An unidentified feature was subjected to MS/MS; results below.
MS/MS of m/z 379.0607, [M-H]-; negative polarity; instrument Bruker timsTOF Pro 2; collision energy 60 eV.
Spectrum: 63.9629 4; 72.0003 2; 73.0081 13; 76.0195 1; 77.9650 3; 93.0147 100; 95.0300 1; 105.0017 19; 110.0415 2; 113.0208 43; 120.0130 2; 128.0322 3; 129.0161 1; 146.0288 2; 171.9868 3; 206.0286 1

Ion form [M-H]-; neutral M computed as 379.0607 + 1.0073 = 380.0680.
Of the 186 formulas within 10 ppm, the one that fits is C14H18F2N2O4S2 (+1.0 ppm, RDBE 6).
Reading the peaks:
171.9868 C6H3FNO2S-, loss of C8H14FNO2S
113.0208 C6H3F2-, loss of C8H14N2O4S2
105.0017 C3H5O2S-, loss of C11H12F2N2O2S
93.0147 C6H2F-, loss of C8H15FN2O4S2
77.9650 NO2S-, loss of C14H17F2NO2S
73.0081 C6H-, loss of C8H16F2N2O4S2
63.9629 O2S-, loss of C14H17F2N2O2S
Final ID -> O=S(=O)(NC1CCCN(S(=O)(=O)C2CC2)C1)c1c(F)cccc1F | C14H18F2N2O4S2
